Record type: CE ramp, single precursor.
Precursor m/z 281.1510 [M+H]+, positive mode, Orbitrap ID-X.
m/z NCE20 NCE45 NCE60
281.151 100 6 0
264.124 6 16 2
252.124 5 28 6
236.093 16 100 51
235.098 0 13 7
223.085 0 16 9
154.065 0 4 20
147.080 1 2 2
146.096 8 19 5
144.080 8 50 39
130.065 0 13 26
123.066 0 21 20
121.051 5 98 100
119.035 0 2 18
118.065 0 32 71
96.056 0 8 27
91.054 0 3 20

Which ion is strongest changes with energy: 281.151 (C15H17N6+) at the low end, 121.051 (C5H5N4+) at the high end.
Formula:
C15H16N6
Enter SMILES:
NCCC1CN(c2ncnc3[nH]ncc23)c2ccccc21
